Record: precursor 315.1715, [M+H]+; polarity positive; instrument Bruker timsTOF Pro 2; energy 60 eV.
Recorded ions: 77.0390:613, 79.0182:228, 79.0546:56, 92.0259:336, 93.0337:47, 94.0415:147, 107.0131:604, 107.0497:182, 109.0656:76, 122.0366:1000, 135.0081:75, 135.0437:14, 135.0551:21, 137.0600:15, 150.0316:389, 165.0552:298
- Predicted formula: C18H22N2O3
- SMILES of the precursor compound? C1CN(C(=O)c2cc(OC)ccc2OC)CCC1n1cccc1
